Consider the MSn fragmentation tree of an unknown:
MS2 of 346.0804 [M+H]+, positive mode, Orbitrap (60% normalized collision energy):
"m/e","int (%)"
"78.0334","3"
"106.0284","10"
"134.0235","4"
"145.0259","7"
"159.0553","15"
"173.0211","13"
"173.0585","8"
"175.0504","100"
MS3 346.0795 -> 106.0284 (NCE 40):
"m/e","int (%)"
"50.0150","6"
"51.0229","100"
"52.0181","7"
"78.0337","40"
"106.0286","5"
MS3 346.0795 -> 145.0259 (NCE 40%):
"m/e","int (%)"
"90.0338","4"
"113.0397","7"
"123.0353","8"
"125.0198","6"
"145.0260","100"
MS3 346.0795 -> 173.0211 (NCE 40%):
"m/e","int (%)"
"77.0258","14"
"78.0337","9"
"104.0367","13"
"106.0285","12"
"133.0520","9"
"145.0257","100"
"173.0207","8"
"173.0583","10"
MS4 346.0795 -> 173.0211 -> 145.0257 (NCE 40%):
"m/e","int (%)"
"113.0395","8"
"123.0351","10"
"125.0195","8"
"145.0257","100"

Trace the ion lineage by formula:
C17H11F3N3O2+ -(C10H7N3O2)-> C7H4F3+
Composition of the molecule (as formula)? C17H10F3N3O2
Putative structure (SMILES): Cc1nc2cc(-c3noc(-c4ccccc4C(F)(F)F)n3)ccc2o1
